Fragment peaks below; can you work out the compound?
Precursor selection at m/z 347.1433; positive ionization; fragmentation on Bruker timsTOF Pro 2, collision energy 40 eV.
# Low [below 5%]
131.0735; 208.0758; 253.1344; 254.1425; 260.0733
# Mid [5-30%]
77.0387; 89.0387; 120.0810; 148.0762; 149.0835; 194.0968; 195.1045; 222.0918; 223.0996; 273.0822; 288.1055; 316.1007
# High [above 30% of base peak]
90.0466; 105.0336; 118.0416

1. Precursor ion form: [M+H]+
2. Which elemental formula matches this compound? C18H22N2O3S
3. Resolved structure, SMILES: CCS(=O)(=O)c1ccc(N(C)Cc2ccc(C(=O)NC)cc2)cc1
